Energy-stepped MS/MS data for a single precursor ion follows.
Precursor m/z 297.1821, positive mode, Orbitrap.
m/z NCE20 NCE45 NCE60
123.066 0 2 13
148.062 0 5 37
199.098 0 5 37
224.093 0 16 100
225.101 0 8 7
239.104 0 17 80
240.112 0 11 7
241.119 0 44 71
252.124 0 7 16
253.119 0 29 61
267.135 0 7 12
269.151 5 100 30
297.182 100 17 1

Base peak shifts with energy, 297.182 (C16H21N6+) first, then 224.093 (C12H10N5+) at the top of the ramp.
adduct	[M+H]+
formula	C16H20N6
smiles	CCN(CC)c1nc(Nc2ccccc2)c2cnn(C)c2n1
